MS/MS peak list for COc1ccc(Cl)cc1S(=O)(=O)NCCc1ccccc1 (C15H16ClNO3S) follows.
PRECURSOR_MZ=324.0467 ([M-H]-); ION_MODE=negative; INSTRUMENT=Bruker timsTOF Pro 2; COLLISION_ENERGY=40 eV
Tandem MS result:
strong (>30%): 111.000 [C6H4Cl-] 140.999 219.986
medium (5-30%): 91.056 [C7H7-] 174.961 [C6H4ClO2S-] 219.980 77.966 [NO2S-] 116.049
